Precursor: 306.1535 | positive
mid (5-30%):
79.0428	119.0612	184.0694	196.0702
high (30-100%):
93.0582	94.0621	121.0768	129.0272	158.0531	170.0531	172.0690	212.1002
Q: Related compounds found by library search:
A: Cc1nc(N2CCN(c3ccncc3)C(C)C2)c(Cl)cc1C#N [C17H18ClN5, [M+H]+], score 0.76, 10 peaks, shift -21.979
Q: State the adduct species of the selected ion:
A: [M+H]+
Q: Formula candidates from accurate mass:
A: C14H22ClF2N3 (-2.6 ppm), C15H17F2N5 (+3.3 ppm), C12H23F4NOS (+8.4 ppm); 21 CHNOPSFCl formulas within 10 ppm
Q: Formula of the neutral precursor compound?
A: C15H17F2N5
Q: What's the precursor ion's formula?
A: C15H18F2N5+
Q: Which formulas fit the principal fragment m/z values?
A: 212.1002 C10H12F2N3+, 172.0690 C7H8F2N3+, 170.0531 C7H6F2N3+, 158.0531 C6H6F2N3+, 129.0272 C5H3F2N2+
Q: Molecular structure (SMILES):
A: CC1CN(c2ncc(C(F)F)cn2)CCN1c1ccncc1
Q: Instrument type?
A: Bruker timsTOF Pro 2
Q: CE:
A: 60 eV
Q: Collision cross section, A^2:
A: 173.5
